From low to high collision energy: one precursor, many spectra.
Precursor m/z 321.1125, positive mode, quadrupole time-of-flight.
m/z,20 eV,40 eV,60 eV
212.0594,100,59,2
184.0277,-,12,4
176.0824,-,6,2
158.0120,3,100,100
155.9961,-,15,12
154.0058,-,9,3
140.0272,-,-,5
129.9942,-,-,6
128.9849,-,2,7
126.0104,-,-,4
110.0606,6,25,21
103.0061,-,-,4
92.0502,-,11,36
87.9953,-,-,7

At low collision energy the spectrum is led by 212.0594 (C9H11ClN3O+); at high energy, 158.0120 (C5H5ClN3O+) takes over.
adduct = [M+H]+
formula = C15H17ClN4O2
smiles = Cc1cccc(OC2CCN(c3cn[nH]c(=O)c3Cl)CC2)n1
